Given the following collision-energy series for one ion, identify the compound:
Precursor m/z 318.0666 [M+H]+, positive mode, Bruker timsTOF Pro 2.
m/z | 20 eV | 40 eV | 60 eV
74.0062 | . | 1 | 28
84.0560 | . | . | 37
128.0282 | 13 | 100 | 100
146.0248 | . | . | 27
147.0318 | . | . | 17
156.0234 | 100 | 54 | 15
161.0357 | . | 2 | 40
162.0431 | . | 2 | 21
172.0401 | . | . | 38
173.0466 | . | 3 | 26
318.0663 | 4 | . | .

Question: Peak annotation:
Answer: 172.0401 C10H6NO2+; 161.0357 C8H5N2O2+; 128.0282 C4H6N3S+; 84.0560 C3H6N3+
Question: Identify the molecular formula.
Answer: C13H11N5O3S
Question: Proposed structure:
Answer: Cn1cnnc1SCc1nc(-c2ccc3c(c2)OCO3)no1
